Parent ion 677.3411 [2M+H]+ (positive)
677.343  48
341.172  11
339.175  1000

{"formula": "C17H26N2O3S", "instrument": "Bruker timsTOF Pro 2", "collision_energy": "20 eV", "ccs": "269.9"}
